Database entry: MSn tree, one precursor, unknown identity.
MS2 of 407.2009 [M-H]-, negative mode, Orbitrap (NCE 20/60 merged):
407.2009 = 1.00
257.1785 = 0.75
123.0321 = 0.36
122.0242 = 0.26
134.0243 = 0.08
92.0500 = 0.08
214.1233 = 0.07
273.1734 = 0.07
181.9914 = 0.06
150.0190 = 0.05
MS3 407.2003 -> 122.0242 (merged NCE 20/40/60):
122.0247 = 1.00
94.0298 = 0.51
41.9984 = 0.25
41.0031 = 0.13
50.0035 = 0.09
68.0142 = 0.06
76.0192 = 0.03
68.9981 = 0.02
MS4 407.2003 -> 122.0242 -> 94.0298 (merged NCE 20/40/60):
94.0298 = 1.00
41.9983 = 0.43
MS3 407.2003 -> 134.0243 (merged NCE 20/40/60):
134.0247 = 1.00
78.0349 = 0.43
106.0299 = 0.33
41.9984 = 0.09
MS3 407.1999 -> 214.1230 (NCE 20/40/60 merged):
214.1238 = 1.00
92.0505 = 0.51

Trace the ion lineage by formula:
C21H31N2O4S- -(C7H15NO3S)-> C14H16NO-
Give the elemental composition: C21H32N2O4S. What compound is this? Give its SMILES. CCCCC1CCC(C(=O)Nc2ccc(S(=O)(=O)N3CCOCC3)cc2)CC1. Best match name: 4-butyl-N-[4-(morpholin-4-ylsulfonyl)phenyl]cyclohexanecarboxamide.
